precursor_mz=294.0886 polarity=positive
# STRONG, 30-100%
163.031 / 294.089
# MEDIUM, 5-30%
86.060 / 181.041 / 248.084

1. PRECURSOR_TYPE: [M+H]+
2. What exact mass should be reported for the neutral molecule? 293.0812
3. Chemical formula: C13H12FN3O4
4. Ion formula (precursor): C13H13FN3O4+
5. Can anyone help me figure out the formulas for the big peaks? 248.084 C12H11FN3O2+; 163.031 C8H4FN2O+; 86.060 C4H8NO+
6. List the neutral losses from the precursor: CH2O2 (formic acid (or H2O + CO)) to 248.084
7. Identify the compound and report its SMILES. O=C(O)C1CN(C(=O)c2cc(F)cc3[nH]cnc23)CCO1
8. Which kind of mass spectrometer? Bruker timsTOF Pro 2
9. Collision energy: 20 eV
10. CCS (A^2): 161.3
